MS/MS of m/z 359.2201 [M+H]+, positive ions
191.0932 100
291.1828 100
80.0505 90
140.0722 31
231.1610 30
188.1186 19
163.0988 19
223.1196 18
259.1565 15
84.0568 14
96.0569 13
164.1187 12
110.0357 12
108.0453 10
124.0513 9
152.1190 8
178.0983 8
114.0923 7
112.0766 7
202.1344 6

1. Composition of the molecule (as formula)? C18H26N6O2
2. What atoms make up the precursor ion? C18H27N6O2+
3. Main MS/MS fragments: 291.1828 C15H23N4O2+, 231.1610 C13H19N4+, 191.0932 C9H11N4O+, 140.0722 C7H10NO2+, 80.0505 C5H6N+
4. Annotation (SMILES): COC1CC(c2ncc[nH]2)N(CC(=O)Nc2ccnn2C2CCCC2)C1
5. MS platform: Bruker timsTOF Pro 2
6. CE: 40 eV
7. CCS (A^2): 189.4
